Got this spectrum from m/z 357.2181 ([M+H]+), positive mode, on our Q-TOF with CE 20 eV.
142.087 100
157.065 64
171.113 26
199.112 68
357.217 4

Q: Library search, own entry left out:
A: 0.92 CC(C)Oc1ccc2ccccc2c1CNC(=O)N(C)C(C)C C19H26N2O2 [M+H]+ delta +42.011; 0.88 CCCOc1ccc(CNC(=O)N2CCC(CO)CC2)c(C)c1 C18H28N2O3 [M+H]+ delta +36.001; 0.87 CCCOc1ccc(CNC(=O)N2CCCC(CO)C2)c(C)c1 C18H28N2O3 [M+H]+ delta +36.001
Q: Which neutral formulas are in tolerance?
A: C12H30FN6O3P (+2.0 ppm), C21H28N2O3 (+2.3 ppm), C17H34ClFO4 (-6.0 ppm); 42 CHNOPSFCl formulas within 10 ppm
Q: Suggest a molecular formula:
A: C21H28N2O3
Q: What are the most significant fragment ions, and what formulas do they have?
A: 199.112 C14H15O+; 171.113 C8H15N2O2+; 157.065 C11H9O+; 142.087 C7H12NO2+
Q: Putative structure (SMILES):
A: C1CC(OC)CCN1C(=O)NCc1c(OC(C)C)ccc2ccccc12
